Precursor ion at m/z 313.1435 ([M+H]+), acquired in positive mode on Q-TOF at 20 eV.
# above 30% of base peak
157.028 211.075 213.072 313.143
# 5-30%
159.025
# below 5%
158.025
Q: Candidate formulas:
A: C12H20N6O2S (-2.0 ppm), C14H21ClN4O2 (+2.9 ppm), C14H29ClOS2 (+4.4 ppm), C9H21FN6O3S (-5.7 ppm); 40 CHNOPSFCl formulas within 10 ppm
Q: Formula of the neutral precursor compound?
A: C14H21ClN4O2
Q: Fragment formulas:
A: 211.075 C9H12ClN4+, 157.028 C5H6ClN4+
Q: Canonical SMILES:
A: Nc1ncnc(N2CCC(OCC3CCCO3)CC2)c1Cl
Q: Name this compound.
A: 5-chloro-6-{4-[(oxolan-2-yl)methoxy]piperidin-1-yl}pyrimidin-4-amine
